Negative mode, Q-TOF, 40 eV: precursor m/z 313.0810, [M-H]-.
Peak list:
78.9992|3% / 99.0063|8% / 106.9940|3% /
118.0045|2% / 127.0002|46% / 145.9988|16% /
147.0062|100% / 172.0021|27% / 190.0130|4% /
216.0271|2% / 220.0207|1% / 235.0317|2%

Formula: C14H13F3N2O3
Smiles: Cc1noc(C)c1C(C)NC(=O)c1cc(F)c(F)c(O)c1F
